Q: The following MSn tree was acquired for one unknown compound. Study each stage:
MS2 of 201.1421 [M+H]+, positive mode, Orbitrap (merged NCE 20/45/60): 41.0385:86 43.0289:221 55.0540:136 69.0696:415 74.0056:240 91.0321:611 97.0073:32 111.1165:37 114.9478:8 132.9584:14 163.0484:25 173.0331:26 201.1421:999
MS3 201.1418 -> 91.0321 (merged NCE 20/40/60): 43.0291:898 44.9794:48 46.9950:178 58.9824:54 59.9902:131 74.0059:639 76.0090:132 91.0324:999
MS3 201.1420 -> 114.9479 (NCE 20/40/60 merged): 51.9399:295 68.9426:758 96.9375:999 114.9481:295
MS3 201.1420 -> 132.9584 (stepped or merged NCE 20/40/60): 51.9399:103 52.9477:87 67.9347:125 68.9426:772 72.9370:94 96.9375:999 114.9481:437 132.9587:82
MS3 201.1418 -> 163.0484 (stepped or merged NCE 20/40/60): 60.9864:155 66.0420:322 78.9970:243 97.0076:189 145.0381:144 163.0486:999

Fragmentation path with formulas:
C10H21N2S+ -(C8H14)-> C2H7N2S+
Q: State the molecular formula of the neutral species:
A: C10H20N2S
Q: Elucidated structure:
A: CSC1=NC(C)(C)CCC(C)(C)N1
